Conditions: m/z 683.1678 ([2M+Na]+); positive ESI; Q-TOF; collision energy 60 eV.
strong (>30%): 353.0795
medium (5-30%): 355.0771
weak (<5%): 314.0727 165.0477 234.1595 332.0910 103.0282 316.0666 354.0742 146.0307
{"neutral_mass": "330.0884", "formula": "C16H15ClN4O2", "groups": "amide; benzene ring; aryl chloride", "smiles": "NC(=O)c1nccnc1C(=O)NCC1(c2ccccc2Cl)CC1"}
